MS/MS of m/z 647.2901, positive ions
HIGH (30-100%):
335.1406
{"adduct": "[2M+Na]+", "neutral_mass": "312.1508", "formula": "C15H24N2O3S", "instrument": "Bruker timsTOF Pro 2", "collision_energy": "60 eV", "ccs": "246.5"}
